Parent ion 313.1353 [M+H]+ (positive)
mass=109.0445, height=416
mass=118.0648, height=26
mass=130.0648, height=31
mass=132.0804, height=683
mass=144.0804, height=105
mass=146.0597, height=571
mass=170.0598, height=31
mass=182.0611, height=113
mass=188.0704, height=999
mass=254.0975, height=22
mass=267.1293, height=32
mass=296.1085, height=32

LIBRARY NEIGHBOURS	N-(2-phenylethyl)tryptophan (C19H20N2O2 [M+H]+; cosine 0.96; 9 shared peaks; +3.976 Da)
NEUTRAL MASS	312.1274
FORMULA	C18H17FN2O2
PRECURSOR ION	C18H18FN2O2+
DIAGNOSTIC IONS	130.0648 = indolylmethyl (quinolinium), 109.0445 = fluorobenzyl
SMILES	O=C(O)C(Cc1c[nH]c2ccccc12)NCc1ccccc1F
NAME	N-(2-fluorobenzyl)tryptophan
INSTRUMENT	Orbitrap ID-X
COLLISION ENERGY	NCE 30
